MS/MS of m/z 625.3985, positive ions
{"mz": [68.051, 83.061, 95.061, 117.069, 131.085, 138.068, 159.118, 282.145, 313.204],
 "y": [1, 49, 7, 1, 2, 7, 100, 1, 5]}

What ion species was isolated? [2M+H]+. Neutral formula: C18H24N4O. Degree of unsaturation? 9. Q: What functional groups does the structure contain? urea; benzene ring; pyrazole. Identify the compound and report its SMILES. CC(NC(=O)NCc1cnn(C)c1)c1ccc2c(c1)CCCC2. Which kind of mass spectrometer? Bruker timsTOF Pro 2. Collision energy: 60 eV. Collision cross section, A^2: 255.2.
